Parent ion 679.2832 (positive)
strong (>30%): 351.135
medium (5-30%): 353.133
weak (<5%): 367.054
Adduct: [2M+Na]+
Formula: C15H24N2O4S
Instrument: Bruker timsTOF Pro 2
Collision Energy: stepped 20/40/60 eV
Ccs: 247.8
